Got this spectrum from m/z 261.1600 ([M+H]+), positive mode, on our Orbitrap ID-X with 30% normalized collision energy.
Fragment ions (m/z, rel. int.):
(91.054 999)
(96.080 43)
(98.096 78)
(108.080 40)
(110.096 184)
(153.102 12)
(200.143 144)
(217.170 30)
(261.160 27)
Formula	C15H20N2O2
Groups	secondary amine; carbamate; benzene ring; pyrrolidine
Smiles	CC1CN(C(=O)OCc2ccccc2)C12CCNC2
